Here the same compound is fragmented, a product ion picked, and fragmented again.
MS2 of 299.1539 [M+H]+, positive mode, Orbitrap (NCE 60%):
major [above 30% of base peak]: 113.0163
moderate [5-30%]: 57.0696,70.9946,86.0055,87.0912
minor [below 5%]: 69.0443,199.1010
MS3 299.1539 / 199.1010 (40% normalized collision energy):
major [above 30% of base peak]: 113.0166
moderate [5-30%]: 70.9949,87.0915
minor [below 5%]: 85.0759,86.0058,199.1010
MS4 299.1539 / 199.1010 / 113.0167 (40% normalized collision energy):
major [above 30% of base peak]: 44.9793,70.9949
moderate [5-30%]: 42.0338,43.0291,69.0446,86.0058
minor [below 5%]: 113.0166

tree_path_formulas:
C13H23N4O2S+, minus C5H8O2 gives C8H15N4S+, minus C4H10N2 gives C4H5N2S+
What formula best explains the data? C13H22N4O2S
Best-matching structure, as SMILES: CC(C)(C)OC(=O)N1CCN(Cc2csc(N)n2)CC1
